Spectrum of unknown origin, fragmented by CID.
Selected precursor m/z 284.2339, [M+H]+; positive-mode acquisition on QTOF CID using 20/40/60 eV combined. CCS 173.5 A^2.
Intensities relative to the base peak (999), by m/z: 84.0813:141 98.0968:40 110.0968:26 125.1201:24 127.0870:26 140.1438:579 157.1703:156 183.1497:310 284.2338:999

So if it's [M+H]+, the molecule itself is 284.2339 - 1.0073 = 283.2266 Da.
Only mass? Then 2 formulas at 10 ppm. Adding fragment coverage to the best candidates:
C15H29N3O2 +2.3 ppm, 100%
C8H26FN9O +7.7 ppm, 0%
m/z 140.1438 -> C9H18N+ (from C15H29N3O2); no match within C8H26FN9O.
Formula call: C15H29N3O2 | +2.3 ppm | RDBE 3
Fragments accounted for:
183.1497 C10H19N2O+, loss of C5H11NO
157.1703 C9H21N2+, loss of C6H9NO2
140.1438 C9H18N+, loss of C6H12N2O2
98.0968 C6H12N+, loss of C9H18N2O2
84.0813 C5H10N+, loss of C10H20N2O2; tetrahydropyridinium (piperidine type)
Candidate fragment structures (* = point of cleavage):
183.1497 *C(=O)NC1CCN(CC(C)C)CC1
157.1703 *NC1CCN(CC(C)C)CC1
140.1438 *C1CCN(CC(C)C)CC1
Structure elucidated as CC(C)CN1CCC(NC(=O)NC2CCOCC2)CC1; its formula is C15H29N3O2.
